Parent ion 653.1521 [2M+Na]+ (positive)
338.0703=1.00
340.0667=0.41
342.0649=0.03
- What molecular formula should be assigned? C13H18ClN3O2S
- What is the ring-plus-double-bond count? 6
- Which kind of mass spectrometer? Bruker timsTOF Pro 2
- Which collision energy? 20/40/60 eV combined
- CCS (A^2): 240.4
